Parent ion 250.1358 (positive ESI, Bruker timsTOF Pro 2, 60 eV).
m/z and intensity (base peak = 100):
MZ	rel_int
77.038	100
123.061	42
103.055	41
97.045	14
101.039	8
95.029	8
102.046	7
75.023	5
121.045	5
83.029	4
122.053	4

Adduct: [M+H]+
Precursor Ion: C13H17FN3O+
Diagnostic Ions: 77.038 = phenyl
Formula: C13H16FN3O
Smiles: Cc1ccc(CNc2nnc(C(C)C)o2)cc1F
